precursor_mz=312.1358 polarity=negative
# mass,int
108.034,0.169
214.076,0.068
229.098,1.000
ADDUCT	[M-H]-
NEUTRAL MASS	313.1426
FORMULA	C17H19N3O3
FRAGMENTS	229.098 C13H13N2O2-, 214.076 C12H10N2O2-, 108.034 C5H4N2O-
SMILES	C=CCNC(=O)Nc1ccc(Oc2ccc(C)cc2OC)nc1
INSTRUMENT	Bruker timsTOF Pro 2
COLLISION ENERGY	20 eV
CCS	185.3
